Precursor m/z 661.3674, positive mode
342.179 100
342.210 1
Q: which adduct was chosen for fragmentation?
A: [2M+Na]+
Q: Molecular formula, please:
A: C17H25N3O3
Q: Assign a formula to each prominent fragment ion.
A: 342.179 C17H25N3NaO3+
Q: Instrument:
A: Bruker timsTOF Pro 2
Q: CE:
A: 20/40/60 eV combined
Q: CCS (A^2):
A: 245.0
